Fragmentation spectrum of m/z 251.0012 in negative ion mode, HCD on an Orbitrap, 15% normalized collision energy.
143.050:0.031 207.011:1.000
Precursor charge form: [M-H]-. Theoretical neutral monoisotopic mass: 252.0092. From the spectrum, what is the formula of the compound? C11H8O5S. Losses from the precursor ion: CO2 (carbon dioxide) to 207.011. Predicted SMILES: O=C(O)c1ccoc1S(=O)(=O)c1ccccc1.
